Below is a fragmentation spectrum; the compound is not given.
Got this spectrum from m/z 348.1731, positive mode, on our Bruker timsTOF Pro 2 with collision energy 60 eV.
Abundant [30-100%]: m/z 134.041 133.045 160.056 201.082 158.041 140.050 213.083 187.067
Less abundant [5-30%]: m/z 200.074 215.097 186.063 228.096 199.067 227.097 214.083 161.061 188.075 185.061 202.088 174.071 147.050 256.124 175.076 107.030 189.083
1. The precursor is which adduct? [M+H]+
2. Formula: C18H22FN3O3
3. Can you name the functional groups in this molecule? lactam, methoxy, aniline nitrogen, benzene ring, pyridine, piperazine, aryl fluoride
4. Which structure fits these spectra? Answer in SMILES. COCCN1CCN(c2cc(COC)nc3ccc(F)cc23)CC1=O
